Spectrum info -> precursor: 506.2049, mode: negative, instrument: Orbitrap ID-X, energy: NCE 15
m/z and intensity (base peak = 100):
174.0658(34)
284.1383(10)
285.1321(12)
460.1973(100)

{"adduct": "[M+HCOO]-", "neutral_mass": "461.2063", "candidate_formulas": "C25H27N5O4 (+0.9 ppm), C11H29F5N9O3P (+3.4 ppm), C17H32ClN9O2S (-4.6 ppm); 80 CHNOPSFCl formulas within 5 ppm", "formula": "C25H27N5O4", "neutral_losses": "CH2O2 (formic acid from the adduct) to 460.1973", "groups": "amide; benzene ring; piperidine", "name": "N-[4-(5-{1-[2-(4-ACETAMIDOPHENYL)ACETYL]PIPERIDIN-3-YL}-1,2,4-OXADIAZOL-3-YL)PHENYL]ACETAMIDE", "smiles": "N(C(C)=O)c1ccc(-c2noc(C3CCCN(C(=O)Cc4ccc(NC(C)=O)cc4)C3)n2)cc1"}
